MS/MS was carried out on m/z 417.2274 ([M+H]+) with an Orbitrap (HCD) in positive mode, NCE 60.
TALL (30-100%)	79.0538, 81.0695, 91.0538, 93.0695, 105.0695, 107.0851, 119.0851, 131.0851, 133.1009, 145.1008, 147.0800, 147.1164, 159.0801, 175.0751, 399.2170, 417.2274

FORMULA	C24H32O6
FRAGMENTS	399.2170 C24H31O5+; 147.0800 C10H11O+; 131.0851 C10H11+; 119.0851 C9H11+; 107.0851 C8H11+; 105.0695 C8H9+; 93.0695 C7H9+; 81.0695 C6H9+
NP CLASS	Terpenoids; Steroids; Bufadienolides
SMILES	C1(O)CCC2(C)C(CCC3C2C(=O)C(O)C2(C)C(c4ccc(=O)oc4)CCC32O)C1
REPORTED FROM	Bufo gargarizans, Bufo bufo
